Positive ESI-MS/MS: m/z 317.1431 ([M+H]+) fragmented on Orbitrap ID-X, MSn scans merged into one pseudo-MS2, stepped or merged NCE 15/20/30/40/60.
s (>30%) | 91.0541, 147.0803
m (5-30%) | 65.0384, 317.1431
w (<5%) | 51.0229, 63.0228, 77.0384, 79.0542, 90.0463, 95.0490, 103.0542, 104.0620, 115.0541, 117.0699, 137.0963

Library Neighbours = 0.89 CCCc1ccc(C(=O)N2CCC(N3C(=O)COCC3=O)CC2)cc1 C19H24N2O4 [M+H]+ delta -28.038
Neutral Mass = 316.1358
Formula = C16H20N4OS
Groups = amide, benzene ring, piperazine
Name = 1-(4-propylbenzoyl)-4-(1,2,5-thiadiazol-3-yl)piperazine
Smiles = CCCc1ccc(C(=O)N2CCN(c3cnsn3)CC2)cc1
